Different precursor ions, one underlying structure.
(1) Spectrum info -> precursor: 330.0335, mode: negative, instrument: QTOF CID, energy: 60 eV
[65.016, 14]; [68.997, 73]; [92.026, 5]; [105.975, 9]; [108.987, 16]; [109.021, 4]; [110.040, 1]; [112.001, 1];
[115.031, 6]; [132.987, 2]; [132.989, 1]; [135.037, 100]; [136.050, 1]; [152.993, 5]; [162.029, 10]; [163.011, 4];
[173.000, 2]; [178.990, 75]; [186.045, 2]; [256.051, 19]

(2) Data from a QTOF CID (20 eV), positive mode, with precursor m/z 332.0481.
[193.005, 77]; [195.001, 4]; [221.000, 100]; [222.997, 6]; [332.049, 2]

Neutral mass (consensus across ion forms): 331.0408 from 330.0335 as [M-H]-; 331.0408 from 332.0481 as [M+H]+
- Based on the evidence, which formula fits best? C13H9F4N3OS
- Top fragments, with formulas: from the [M-H]- precursor, 178.990 C5H2F3N2S-, 152.993 C6H2FN2S-, 108.987 C4HN2S-, 105.975 C5NS-, 68.997 CF3-
- Candidate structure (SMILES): O=C(CSc1nccc(C(F)(F)F)n1)Nc1cccc(F)c1
